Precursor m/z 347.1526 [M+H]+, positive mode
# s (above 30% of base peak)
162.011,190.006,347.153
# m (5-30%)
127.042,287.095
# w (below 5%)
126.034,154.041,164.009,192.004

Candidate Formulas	C19H23ClN2O2 (+1.5 ppm), C14H28F2O3S2 (+1.5 ppm), C16H24ClFN2O3 (-1.8 ppm); 69 CHNOPSFCl formulas within 10 ppm
Formula	C19H23ClN2O2
Rdbe	9
Groups	amide, benzene ring, pyridine, aryl chloride
Name	6-chloro-8-(4-propoxyazepane-1-carbonyl)quinoline
Smiles	CCCOC1CCCN(C(=O)c2cc(Cl)cc3cccnc23)CC1
Instrument	Bruker timsTOF Pro 2
Collision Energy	stepped 20/40/60 eV
Ccs	178.7
